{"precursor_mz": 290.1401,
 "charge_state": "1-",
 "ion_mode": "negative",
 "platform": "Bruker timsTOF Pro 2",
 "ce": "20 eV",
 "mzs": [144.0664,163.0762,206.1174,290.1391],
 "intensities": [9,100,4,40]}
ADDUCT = [M-H]-
FORMULA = C16H21NO4
FRAGMENTS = 206.1174 C12H16NO2-; 144.0664 C6H10NO3-
SMILES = Cc1cccc(CCC(=O)N2CCOC(CC(=O)O)C2)c1
